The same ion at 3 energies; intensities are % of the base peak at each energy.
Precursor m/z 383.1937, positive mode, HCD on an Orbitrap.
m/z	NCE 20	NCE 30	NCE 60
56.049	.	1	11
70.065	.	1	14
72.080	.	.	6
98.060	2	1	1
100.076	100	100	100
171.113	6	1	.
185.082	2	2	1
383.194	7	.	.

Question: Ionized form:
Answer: [M+H]+
Question: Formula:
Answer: C18H22N8O2
Question: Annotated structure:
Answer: O=C(CN1CCOCC1)N1CCN(c2nc3ccccc3n3nnnc23)CC1
